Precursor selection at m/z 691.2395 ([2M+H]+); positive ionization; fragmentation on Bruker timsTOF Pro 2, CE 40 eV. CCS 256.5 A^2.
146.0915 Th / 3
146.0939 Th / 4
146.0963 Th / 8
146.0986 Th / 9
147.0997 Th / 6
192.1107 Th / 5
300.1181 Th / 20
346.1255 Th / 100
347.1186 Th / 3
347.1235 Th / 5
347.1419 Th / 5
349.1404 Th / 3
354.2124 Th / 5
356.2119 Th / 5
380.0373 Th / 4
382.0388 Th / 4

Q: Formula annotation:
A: C19H17F2NO3
Q: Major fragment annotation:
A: 346.1255 C19H18F2NO3+; 146.0963 C10H12N+
Q: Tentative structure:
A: O=C(Cc1cc(F)ccc1F)N1CCC(C(=O)O)(c2ccccc2)C1
